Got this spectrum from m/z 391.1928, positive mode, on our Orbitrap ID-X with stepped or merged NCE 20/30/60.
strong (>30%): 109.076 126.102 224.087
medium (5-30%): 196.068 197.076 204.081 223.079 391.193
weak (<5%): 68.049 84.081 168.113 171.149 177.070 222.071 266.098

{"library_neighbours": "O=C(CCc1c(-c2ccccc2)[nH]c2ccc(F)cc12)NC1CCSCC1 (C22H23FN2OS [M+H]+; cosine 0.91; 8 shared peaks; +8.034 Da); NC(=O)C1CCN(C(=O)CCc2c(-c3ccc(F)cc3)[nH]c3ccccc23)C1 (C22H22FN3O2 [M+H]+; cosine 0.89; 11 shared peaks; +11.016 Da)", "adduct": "[M+H]+", "formula": "C23H23FN4O", "rdbe": "14", "groups": "amide, benzene ring, indole, pyrazole, aryl fluoride", "smiles": "Cn1cc(CCNC(=O)CCc2c(-c3ccccc3)[nH]c3ccc(F)cc23)cn1"}
